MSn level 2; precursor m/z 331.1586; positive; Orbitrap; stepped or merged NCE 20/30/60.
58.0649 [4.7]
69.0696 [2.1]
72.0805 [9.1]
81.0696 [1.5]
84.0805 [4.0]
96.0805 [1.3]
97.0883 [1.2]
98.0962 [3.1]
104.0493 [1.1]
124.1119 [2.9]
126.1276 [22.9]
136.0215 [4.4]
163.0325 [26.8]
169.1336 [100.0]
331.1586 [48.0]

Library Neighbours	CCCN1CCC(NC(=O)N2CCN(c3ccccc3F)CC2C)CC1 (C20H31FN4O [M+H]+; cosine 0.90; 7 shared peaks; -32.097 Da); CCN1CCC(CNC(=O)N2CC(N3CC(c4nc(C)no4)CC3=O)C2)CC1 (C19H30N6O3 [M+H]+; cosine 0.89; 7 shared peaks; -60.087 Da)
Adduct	[M+H]+
Formula	C17H22N4OS
Precursor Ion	C17H23N4OS+
Fragments	169.1336 C9H17N2O+, 163.0325 C8H7N2S+, 126.1276 C8H16N+
Diagnostic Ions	84.0805 = tetrahydropyridinium (piperidine type)
Smiles	CCN1CCC(CNC(=O)c2nc(-c3ccccc3)ns2)CC1
